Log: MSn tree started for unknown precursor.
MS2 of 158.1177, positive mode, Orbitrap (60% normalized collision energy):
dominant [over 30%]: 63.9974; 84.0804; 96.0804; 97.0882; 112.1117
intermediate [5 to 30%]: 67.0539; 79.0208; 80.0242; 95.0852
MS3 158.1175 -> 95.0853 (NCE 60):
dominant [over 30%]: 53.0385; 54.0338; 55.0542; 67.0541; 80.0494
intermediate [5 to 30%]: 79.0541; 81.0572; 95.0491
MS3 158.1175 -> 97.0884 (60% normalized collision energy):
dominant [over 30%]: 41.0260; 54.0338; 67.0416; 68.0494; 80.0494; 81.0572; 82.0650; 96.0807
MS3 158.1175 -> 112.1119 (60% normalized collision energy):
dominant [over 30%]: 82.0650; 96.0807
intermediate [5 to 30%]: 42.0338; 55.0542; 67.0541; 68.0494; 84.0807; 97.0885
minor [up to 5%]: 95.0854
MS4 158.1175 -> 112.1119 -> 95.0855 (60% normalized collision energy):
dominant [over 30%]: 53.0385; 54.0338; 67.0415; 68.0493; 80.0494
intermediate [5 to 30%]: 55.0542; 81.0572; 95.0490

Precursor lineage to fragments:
C8H16NO2+ -(CH5NO2)-> C7H11+
C8H16NO2+ -(C2H5O2)-> C6H11N+
C8H16NO2+ -(CH2O2)-> C7H14N+ -(H3N)-> C7H11+
ADDUCT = [M+H]+
FORMULA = C8H15NO2
SMILES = CC1(C)CCCNC1C(=O)O
